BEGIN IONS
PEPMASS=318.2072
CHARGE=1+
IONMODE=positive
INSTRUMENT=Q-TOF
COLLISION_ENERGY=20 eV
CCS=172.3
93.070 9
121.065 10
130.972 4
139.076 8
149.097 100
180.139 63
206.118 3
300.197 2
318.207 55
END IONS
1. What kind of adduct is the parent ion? [M+H]+
2. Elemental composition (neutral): C19H27NO3
3. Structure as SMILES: COc1ccc(CC(C)N(C)C(=O)C2CC23CCOCC3)cc1
